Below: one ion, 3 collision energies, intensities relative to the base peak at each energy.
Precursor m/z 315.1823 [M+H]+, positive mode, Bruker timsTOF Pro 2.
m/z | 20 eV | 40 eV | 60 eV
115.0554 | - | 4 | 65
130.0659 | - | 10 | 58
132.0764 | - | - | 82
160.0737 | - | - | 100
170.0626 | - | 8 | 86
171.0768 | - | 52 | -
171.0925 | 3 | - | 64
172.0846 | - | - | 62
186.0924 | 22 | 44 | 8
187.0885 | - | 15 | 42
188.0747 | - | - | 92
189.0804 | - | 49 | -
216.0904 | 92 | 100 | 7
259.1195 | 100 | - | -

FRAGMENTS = 259.1195 C13H15N4O2+, 170.0626 C11H8NO+, 130.0659 C9H8N+, 115.0554 C9H7+
FORMULA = C17H22N4O2
SMILES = COc1ccc2c(c1NC(=O)c1cn(C(C)(C)C)nn1)CCC2
NAME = 1-tert-butyl-N-(5-methoxy-2,3-dihydro-1H-inden-4-yl)-1H-1,2,3-triazole-4-carboxamide
